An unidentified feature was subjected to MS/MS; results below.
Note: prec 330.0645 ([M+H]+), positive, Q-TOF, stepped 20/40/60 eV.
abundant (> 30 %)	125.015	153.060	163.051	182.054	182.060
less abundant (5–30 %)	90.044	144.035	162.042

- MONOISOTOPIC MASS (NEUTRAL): 329.0567
- Determine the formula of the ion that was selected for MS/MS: C16H13ClN3O3+
- Product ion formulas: 163.051 C8H7N2O2+; 125.015 C7H6Cl+
- What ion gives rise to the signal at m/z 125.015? C7H6Cl+
- Proposed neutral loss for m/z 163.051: C8H6ClNO
- Diagnostic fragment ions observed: 125.015 = chlorobenzyl
- Best-fit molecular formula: C16H12ClN3O3
- Determine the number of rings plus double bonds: 12
- Notes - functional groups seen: amide; benzene ring; aryl chloride
- Structure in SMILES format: O=C(NCc1cccc(Cl)c1)c1ccc2[nH]c(=O)c(=O)[nH]c2c1
